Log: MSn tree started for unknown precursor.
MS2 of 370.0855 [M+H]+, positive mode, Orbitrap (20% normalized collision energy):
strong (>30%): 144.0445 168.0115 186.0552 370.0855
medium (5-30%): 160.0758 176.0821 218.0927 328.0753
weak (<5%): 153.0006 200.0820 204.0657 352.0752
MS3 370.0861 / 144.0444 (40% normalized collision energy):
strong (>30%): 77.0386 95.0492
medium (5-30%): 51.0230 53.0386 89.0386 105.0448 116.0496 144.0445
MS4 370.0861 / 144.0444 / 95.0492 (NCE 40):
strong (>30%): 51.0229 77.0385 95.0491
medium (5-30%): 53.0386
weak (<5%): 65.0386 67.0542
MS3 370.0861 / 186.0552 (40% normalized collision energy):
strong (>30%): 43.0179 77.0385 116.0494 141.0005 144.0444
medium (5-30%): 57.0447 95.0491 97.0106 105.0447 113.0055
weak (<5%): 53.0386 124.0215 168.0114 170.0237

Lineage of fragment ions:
C18H16N3O4S+, minus C9H10N2O3S gives C9H6NO+
C18H16N3O4S+, minus C7H8N2O2S gives C11H8NO2+
Formula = C18H15N3O4S
Smiles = CC(=NNC(=O)c1c(-c2ccccc2)noc1C)c1ccc(C(=O)O)s1
Name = 5-{N-[(5-methyl-3-phenyl-4-isoxazolyl)carbonyl]ethanehydrazonoyl}-2-thiophenecarboxylic acid
